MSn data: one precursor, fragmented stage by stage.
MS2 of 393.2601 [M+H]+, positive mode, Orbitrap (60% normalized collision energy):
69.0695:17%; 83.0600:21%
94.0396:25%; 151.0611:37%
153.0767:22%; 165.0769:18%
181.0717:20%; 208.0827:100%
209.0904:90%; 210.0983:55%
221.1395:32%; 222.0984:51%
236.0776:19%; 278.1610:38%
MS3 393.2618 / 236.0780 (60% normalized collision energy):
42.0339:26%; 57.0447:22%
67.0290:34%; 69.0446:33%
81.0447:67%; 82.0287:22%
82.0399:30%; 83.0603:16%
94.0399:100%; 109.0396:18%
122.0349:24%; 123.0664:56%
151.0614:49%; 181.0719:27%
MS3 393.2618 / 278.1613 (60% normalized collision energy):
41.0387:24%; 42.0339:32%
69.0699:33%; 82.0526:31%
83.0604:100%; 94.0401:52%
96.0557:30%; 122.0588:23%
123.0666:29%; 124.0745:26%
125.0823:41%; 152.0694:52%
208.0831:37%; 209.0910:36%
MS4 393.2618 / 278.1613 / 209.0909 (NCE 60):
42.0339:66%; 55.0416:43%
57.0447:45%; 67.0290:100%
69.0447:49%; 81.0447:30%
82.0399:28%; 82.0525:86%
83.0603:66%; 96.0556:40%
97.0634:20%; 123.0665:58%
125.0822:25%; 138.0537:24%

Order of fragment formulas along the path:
C19H33N6O3+, minus C10H23N gives C9H10N5O3+
C19H33N6O3+, minus C6H13NO gives C13H20N5O2+, minus C5H9 gives C8H11N5O2+
Question: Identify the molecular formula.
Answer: C19H32N6O3
Question: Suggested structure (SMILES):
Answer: CC(C)CCNC(=O)Cn1c(NCCC(C)C)nc2c1c(=O)n(C)c(=O)n2C
